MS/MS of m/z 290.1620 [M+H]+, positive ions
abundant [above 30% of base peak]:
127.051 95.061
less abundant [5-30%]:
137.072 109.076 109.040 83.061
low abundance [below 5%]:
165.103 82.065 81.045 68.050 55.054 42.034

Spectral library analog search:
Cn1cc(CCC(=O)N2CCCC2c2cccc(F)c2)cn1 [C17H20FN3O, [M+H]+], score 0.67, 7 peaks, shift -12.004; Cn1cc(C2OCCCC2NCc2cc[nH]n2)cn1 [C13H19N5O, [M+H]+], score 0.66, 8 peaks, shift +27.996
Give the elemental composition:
C14H19N5O2
Main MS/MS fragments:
137.072 C7H9N2O+; 109.040 C5H5N2O+; 95.061 C5H7N2+
Note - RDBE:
8
Write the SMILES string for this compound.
Cn1cnc(C(=O)NCC2(c3cnn(C)c3)CCCO2)c1
Chemical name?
1-methyl-N-{[2-(1-methyl-1H-pyrazol-4-yl)oxolan-2-yl]methyl}-1H-imidazole-4-carboxamide
Instrument:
Orbitrap ID-X
CE:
NCE 60%
